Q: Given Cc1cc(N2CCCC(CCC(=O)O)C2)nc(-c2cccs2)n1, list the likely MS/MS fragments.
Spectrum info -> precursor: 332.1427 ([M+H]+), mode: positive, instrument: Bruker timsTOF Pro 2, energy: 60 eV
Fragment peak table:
strong (>30%): 110.0066 175.0333 [C9H7N2S+] 176.0409 [C9H8N2S+] 204.0600 [C10H10N3S+]
medium (5-30%): 134.0066 190.0560 191.0561 192.0598 [C9H10N3S+] 203.0648 [C11H11N2S+] 216.0607 [C11H10N3S+] 218.0755 [C11H12N3S+] 230.0756 [C12H12N3S+] 244.0909 [C13H14N3S+] 258.1072 [C14H16N3S+] 270.1065 [C15H16N3S+] 332.1434 [C17H22N3O2S+]
Collision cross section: 178.4
